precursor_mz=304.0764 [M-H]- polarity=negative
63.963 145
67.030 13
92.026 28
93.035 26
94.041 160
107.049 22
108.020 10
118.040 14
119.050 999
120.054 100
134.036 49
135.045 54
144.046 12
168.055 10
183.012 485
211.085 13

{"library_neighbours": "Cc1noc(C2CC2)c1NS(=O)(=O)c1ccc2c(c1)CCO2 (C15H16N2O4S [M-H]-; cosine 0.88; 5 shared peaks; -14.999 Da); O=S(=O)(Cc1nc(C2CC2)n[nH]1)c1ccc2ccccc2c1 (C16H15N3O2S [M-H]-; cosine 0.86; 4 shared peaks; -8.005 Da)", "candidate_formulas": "C14H15N3O3S (+0.9 ppm), C15H16NO4P (+6.5 ppm), C12H12FN7S (-7.3 ppm); 53 CHNOPSFCl formulas within 10 ppm", "formula": "C14H15N3O3S", "smiles": "O=S(=O)(Nc1cnn(C2CC2)c1)c1ccc2c(c1)CCO2", "name": "N-(1-cyclopropyl-1H-pyrazol-4-yl)-2,3-dihydro-1-benzofuran-5-sulfonamide", "instrument": "Bruker timsTOF Pro 2", "collision_energy": "60 eV", "ccs": "173.7"}
